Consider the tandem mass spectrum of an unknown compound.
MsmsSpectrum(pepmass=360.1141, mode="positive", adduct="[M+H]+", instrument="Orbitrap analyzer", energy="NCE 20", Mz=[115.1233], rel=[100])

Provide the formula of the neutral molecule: C15H22ClN3O3S. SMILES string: N1(CC)CCN(C(=O)NCCS(=O)(=O)c2ccc(Cl)cc2)CC1.
